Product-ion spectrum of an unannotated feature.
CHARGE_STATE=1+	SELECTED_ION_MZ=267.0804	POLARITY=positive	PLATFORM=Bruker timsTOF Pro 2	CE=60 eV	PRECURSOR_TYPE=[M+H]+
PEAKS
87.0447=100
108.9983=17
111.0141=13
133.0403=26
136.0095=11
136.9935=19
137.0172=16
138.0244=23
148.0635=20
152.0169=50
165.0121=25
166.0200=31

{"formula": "C12H14N2O3S", "smiles": "CC(=O)OCCSc1nc2ccc(OC)cc2[nH]1"}
